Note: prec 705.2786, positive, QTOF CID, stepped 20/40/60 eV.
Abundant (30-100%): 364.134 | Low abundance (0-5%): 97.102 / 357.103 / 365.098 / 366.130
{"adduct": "[2M+Na]+", "formula": "C20H23NO2S", "smiles": "O=C(NC1CCC(O)CC1)c1ccc(SCc2ccccc2)cc1"}
